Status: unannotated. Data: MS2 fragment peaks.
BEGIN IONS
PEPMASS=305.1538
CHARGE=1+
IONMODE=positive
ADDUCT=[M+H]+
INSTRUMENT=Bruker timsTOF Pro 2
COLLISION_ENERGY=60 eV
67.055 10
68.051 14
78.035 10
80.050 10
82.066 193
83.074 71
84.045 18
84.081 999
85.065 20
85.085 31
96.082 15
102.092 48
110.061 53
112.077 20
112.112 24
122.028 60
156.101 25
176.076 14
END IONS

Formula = C13H24N2O4S
Smiles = CCS(=O)(=O)N1CCCC(C(=O)N2CC(C(C)O)C2)C1
